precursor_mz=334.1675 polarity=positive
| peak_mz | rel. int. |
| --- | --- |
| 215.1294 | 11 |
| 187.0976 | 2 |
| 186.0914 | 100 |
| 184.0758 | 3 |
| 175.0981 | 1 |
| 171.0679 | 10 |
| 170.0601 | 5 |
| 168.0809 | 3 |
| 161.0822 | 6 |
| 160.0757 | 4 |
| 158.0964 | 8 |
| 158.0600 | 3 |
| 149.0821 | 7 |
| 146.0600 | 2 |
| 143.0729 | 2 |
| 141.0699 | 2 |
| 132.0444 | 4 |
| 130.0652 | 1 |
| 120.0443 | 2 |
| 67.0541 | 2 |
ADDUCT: [M+H]+
FORMULA: C19H19N5O
FRAGMENTS: 215.1294 C12H15N4+; 186.0914 C12H12NO+; 171.0679 C11H9NO+; 158.0964 C11H12N+; 149.0821 C7H9N4+
SMILES: C1CCN(c2nc3cccnc3n2C)CC1c1nc2ccccc2o1
NAME: 2-(1-{3-methyl-3H-imidazo[4,5-b]pyridin-2-yl}piperidin-3-yl)-1,3-benzoxazole
INSTRUMENT: Orbitrap ID-X
COLLISION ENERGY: 60% (normalized)
